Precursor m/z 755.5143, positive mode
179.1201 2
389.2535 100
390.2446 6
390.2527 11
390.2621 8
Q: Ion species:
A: [2M+Na]+
Q: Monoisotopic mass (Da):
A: 366.2631
Q: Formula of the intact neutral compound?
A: C19H34N4O3
Q: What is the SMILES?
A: CCCN1CCCN(C(=O)NC2CCN(CC3CCOC3)CC2)CC1=O
Q: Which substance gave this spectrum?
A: 3-oxo-N-{1-[(oxolan-3-yl)methyl]piperidin-4-yl}-4-propyl-1,4-diazepane-1-carboxamide
Q: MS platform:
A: Bruker timsTOF Pro 2
Q: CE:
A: 60 eV
Q: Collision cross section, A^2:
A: 285.0
